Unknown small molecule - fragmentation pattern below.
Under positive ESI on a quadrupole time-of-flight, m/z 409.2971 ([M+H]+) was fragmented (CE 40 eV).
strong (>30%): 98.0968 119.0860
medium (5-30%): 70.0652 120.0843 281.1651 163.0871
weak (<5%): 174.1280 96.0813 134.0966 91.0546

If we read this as [M+H]+, the neutral should be 409.2971 - 1.0073 = 408.2898 Da.
Considering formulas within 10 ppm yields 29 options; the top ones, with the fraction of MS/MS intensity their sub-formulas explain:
C25H36N4O +2.2 ppm, 94%
C18H33FN10 +6.0 ppm, 91%
C22H40N4OS -6.0 ppm, 96%
Fragment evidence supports C25H36N4O and C22H40N4OS equally; accepted formula C25H36N4O at +2.2 ppm with RDBE 10.
Peak-by-peak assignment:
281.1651 C18H21N2O+, loss of C7H16N2
163.0871 C9H11N2O+, loss of C16H26N2
119.0860 C9H11+, loss of C16H26N4O
98.0968 C6H12N+, loss of C19H25N3O
70.0652 C4H8N+, loss of C21H29N3O
Product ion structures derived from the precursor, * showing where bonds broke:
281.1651 *CC(NC(=O)NCc1ccc(C)cc1C)c1ccccc1
119.0860 *Cc1ccc(C)cc1C
98.0968 *C1CCN(C)CC1
Confirmed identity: 3-[(2,4-dimethylphenyl)methyl]-1-{2-[methyl(1-methylpiperidin-4-yl)amino]-1-phenylethyl}urea, C25H36N4O, Cc1ccc(CNC(=O)NC(CN(C)C2CCN(C)CC2)c2ccccc2)c(C)c1
